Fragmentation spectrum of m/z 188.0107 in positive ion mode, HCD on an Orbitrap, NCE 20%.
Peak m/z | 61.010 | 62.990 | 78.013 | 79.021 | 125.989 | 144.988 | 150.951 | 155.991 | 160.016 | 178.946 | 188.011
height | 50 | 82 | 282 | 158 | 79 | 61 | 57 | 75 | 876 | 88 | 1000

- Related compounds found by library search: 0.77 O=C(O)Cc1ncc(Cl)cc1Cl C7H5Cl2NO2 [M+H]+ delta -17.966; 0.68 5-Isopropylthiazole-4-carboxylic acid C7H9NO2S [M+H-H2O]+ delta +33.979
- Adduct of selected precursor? [M+H]+
- What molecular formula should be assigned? C7H6ClNO3
- Any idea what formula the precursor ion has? C7H7ClNO3+
- Which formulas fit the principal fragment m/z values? 160.016 C6H7ClNO2+
- Which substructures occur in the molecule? carboxylic acid; methoxy; pyridine; aryl chloride
- Report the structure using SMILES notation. COc1ccc(Cl)c(C(=O)O)n1
